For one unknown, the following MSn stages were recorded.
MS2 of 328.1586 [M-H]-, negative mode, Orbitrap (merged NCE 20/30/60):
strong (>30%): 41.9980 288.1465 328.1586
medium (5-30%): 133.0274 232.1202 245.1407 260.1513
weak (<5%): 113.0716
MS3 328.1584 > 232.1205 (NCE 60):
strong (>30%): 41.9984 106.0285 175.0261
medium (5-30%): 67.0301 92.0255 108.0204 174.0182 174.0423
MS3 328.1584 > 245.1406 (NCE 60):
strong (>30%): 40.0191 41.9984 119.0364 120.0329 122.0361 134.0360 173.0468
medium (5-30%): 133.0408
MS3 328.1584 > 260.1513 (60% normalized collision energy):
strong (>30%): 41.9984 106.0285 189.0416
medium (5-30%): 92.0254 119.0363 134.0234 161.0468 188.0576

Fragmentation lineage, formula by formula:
C14H20F2N5O2- -(C3H6F2O)-> C11H14N5O-
C14H20F2N5O2- -(CH3F2NO)-> C13H17N4O-
C14H20F2N5O2- -(CH2F2O)-> C13H18N5O-
{"formula": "C14H21F2N5O2", "smiles": "CC(C)Cn1ncc(NC(=O)N2CCNC(=O)C2C)c1C(F)F"}
